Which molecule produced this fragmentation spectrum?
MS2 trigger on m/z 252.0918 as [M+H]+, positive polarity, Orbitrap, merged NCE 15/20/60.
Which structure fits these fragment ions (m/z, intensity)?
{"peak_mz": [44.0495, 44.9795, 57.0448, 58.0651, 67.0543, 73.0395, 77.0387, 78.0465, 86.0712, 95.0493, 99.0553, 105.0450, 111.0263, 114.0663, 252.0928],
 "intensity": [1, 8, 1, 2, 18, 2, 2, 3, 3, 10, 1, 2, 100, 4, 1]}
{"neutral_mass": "251.0841", "precursor_ion": "C10H14N5OS+", "fragments": "111.0263 C6H7S+", "formula": "C10H13N5OS", "smiles": "CC(c1cccs1)N(C)C(=O)Cn1cnnn1"}
